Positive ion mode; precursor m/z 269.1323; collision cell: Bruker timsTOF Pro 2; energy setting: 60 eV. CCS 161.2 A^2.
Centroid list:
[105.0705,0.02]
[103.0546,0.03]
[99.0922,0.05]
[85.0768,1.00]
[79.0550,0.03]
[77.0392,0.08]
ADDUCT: [M+H]+
FORMULA: C13H20N2O2S
SMILES: CCc1ccccc1S(=O)(=O)N1CCNCC1C
